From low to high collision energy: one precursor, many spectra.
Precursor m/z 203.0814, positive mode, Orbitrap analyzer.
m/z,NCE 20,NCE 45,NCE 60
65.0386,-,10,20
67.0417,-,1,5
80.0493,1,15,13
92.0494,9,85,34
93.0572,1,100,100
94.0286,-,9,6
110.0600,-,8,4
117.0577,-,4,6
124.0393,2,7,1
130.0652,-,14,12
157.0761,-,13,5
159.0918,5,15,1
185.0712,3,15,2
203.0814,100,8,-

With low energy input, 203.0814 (C11H11N2O2+) is the prominent product ion; with high energy input, 93.0572 (C6H7N+) is.
1. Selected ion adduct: [M+H]+
2. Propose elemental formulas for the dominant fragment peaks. 185.0712 C11H9N2O+; 159.0918 C10H11N2+; 157.0761 C10H9N2+; 93.0572 C6H7N+; 92.0494 C6H6N+; 80.0493 C5H6N+; 65.0386 C5H5+
3. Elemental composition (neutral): C11H10N2O2
4. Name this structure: 1-(pyridin-3-ylmethyl)-1H-pyrrole-2-carboxylic acid
5. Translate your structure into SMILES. O=C(O)c1cccn1Cc1cccnc1
